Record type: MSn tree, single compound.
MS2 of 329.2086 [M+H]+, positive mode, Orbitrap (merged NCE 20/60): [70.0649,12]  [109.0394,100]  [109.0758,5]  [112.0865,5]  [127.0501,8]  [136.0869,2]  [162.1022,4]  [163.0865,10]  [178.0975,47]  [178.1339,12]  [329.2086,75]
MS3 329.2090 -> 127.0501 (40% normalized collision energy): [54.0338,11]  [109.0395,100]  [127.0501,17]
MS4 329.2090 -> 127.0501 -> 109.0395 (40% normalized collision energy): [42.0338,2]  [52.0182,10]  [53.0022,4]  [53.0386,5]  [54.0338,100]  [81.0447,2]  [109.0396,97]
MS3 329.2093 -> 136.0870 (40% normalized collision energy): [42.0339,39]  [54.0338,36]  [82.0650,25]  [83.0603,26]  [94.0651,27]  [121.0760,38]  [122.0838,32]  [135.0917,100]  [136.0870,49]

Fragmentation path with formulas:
C17H25N6O+ -(C10H15N3O)-> C7H10N3+
1. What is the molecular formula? C17H24N6O
2. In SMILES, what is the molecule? Cc1cc(N2CCN(C(=O)c3ccnn3C)CC2)nc(C(C)C)n1
